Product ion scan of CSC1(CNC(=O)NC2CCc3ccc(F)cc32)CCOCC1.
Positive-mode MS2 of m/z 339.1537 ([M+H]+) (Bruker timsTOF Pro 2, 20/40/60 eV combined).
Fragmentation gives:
84.082	13	C5H10N+
96.082	9	C6H10N+
97.066	96	C6H9O+
109.046	8	C7H6F+
114.092	15	C6H12NO+
115.056	31
127.087	15	C6H11N2O+
133.045	12	C9H6F+
135.061	100	C9H8F+
145.069	57	C7H13OS+
157.098	61	C7H13N2O2+
188.075	6	C8H14NO2S+
205.101	18
291.151	50	C16H20FN2O2+
339.154	6	C17H24FN2O2S+
CCS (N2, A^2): 251.9
